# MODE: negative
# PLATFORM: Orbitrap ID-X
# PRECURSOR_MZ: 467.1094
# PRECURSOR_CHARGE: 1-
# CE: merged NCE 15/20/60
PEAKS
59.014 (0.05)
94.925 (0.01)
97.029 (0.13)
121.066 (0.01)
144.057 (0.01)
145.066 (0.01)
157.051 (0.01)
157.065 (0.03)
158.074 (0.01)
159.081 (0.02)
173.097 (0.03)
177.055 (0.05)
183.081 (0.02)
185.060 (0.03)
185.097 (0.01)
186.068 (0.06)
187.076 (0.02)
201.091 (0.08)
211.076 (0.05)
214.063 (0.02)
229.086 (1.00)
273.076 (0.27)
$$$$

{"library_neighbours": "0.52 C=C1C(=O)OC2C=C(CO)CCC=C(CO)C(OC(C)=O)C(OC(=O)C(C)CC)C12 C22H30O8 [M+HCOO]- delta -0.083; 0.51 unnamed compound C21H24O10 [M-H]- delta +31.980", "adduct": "[M+Cl]-", "candidate_formulas": "C13H26ClF5N4O2S (+3.4 ppm), C18H29Cl2F3N2S (+4.5 ppm), C24H21FN4OS (-4.7 ppm), C22H24O9 (-4.7 ppm); 119 CHNOPSFCl formulas within 5 ppm", "formula": "C22H24O9", "fragments": "273.076 C15H13O5-; 229.086 C14H13O3-; 97.029 C5H5O2-", "diagnostic_ions": "59.014 = acetate or sugar cross-ring ion", "class": "Prenol lipids / Terpene lactones", "np_class": "Terpenoids / Sesquiterpenoids / Guaiane sesquiterpenoids", "groups": "ester; lactone; ketone; alcohol; epoxide", "smiles": "C=C1C(=O)OC2C1C(OC(=O)C(=CC)COC(C)=O)C(O)C(C)=C1C(=O)C3OC3(C)C12"}
